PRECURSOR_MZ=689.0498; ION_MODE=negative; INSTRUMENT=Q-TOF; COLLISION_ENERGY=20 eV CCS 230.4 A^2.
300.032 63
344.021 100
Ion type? [2M-H]-
What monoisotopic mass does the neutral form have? 345.0283
Composition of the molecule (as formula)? C14H10F3NO4S
Elemental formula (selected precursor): C28H19F6N2O8S2-
